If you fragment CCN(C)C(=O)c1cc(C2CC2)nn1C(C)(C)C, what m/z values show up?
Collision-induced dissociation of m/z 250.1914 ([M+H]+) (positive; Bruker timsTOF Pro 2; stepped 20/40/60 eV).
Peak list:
**> 30 %** 194.1299 [C10H16N3O+], 135.0558 [C7H7N2O+]
**5–30 %** 77.0388
**≤ 5 %** 250.1929 [C14H24N3O+]
Collision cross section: 230.7
